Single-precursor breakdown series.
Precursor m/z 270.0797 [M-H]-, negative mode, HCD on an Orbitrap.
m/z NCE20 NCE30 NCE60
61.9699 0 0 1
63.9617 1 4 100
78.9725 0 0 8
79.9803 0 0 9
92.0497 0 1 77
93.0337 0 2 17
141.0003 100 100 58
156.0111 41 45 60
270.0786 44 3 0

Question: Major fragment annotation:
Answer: 141.0003 C6H5O2S-
Question: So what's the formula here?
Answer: C12H17NO4S
Question: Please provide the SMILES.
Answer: CC(C)CC(NS(=O)(=O)c1ccccc1)C(=O)O
